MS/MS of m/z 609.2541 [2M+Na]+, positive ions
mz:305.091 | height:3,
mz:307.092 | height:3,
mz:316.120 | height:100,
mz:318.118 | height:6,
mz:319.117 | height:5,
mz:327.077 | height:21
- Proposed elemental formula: C13H19N5OS
- Give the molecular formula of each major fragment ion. 316.120 C13H19N5NaOS+
- Which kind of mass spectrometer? Bruker timsTOF Pro 2
- Collision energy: 20 eV
